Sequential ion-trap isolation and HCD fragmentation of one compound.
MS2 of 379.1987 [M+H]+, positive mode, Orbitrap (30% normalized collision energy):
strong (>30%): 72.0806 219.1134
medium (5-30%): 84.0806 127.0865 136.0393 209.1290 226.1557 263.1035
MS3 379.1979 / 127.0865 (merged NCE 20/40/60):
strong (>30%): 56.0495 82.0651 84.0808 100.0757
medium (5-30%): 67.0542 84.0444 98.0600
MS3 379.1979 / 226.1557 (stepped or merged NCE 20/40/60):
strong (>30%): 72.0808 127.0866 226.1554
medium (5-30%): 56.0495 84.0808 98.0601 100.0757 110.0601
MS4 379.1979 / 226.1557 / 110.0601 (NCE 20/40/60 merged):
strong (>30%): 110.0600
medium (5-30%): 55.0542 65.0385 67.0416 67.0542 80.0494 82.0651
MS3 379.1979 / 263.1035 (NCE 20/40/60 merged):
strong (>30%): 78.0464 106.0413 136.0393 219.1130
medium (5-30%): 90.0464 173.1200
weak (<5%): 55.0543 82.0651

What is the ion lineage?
C18H27N4O5+, minus C12H16N2O4 gives C6H11N2O+
C18H27N4O5+, minus C7H7NO3 gives C11H20N3O2+, minus C5H12N2O gives C6H8NO+
C18H27N4O5+, minus C5H12N2O gives C13H15N2O4+
Question: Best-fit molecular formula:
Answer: C18H26N4O5
Question: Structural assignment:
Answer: NC(CCCCNC(=O)OCc1ccc([N+](=O)[O-])cc1)C(=O)N1CCCC1
